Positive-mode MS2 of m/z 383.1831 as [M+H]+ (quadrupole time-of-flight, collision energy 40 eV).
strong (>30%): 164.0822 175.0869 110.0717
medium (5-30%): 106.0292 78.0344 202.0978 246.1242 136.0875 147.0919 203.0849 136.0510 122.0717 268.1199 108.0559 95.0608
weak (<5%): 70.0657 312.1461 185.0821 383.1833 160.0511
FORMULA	C19H22N6O3
SMILES	Cn1cc(N2CCC(NC(=O)c3cccc(C(=O)N4CCCC4)n3)C2=O)cn1
NAME	N-[1-(1-methyl-1H-pyrazol-4-yl)-2-oxopyrrolidin-3-yl]-6-(pyrrolidine-1-carbonyl)pyridine-2-carboxamide
